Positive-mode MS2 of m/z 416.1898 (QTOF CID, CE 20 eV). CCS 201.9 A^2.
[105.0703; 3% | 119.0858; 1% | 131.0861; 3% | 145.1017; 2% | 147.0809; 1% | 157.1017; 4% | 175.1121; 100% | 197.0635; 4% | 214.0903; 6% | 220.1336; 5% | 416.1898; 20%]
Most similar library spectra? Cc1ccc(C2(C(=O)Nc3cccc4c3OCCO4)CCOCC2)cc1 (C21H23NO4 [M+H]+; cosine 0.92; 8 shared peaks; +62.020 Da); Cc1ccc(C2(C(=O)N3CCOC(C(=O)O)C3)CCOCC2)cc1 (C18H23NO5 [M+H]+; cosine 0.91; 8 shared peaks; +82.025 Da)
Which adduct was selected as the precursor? [M+H]+
Which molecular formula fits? C23H29NO4S
Can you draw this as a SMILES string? CCS(=O)(=O)c1ccc(C(C)NC(=O)C2(c3ccc(C)cc3)CCOCC2)cc1
Compound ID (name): N-{1-[4-(ethanesulfonyl)phenyl]ethyl}-4-(4-methylphenyl)oxane-4-carboxamide
